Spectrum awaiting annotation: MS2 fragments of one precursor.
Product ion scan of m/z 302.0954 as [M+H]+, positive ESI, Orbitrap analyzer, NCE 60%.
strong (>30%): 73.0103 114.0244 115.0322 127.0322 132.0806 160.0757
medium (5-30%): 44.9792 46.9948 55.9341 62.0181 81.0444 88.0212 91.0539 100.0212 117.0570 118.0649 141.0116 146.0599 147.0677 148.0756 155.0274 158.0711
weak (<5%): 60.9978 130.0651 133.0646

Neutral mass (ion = [M+H]+): 302.0954 - 1.0073 = 301.0881 Da.
Accurate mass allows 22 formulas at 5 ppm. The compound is C15H15N3O2S (-1.2 ppm, 10 rings plus double bonds).
Product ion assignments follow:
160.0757 C10H10NO+, loss of C5H6N2OS
147.0677 C9H9NO+, loss of C6H7N2OS
141.0116 C5H5N2OS+, loss of C10H11NO
132.0806 C9H10N+, loss of C6H6N2O2S
127.0322 C5H7N2S+, loss of C10H9NO2
118.0649 C8H8N+, loss of C7H8N2O2S
115.0322 C4H7N2S+, loss of C11H9NO2
114.0244 C4H6N2S+, loss of C11H10NO2
100.0212 C4H6NS+, loss of C11H10N2O2
Parts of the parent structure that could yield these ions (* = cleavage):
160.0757 *COc1cccc2c1ccn2C
147.0677 *Oc1cccc2c1ccn2C
141.0116 *C(=O)Nc1ncc(C)s1
132.0806 *c1cccc2c1ccn2C
This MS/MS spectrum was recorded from Cc1cnc(NC(=O)COc2cccc3c2ccn3C)s1, which has the formula C15H15N3O2S.
